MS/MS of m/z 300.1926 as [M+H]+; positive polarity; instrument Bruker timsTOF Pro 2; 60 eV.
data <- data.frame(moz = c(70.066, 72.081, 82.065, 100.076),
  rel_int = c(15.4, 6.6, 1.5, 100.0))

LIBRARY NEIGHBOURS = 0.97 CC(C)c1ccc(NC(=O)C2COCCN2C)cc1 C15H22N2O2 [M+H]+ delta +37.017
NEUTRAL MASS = 299.1845
FORMULA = C14H25N3O4
PRECURSOR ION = C14H26N3O4+
SMILES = CCC(C(=O)O)N1CCN(C(=O)CN2CCOCC2)CC1
